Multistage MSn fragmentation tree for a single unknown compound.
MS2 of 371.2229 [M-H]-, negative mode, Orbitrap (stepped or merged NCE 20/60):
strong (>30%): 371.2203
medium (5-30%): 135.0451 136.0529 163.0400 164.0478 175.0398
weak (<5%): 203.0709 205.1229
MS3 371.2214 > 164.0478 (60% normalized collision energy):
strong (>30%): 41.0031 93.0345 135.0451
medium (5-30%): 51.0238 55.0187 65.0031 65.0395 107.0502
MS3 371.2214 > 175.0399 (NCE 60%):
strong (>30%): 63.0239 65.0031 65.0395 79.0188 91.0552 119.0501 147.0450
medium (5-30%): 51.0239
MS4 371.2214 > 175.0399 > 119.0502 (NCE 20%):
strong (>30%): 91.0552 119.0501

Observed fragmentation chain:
C23H31O4- -(C14H23O)-> C9H8O3-
Formula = C23H32O4
Smiles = CC(=CCc1c(O)cc(C)c(C=O)c1O)CCC1(C)C(C)CCC(=O)C1C
Name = LL-Z1272.Episilon
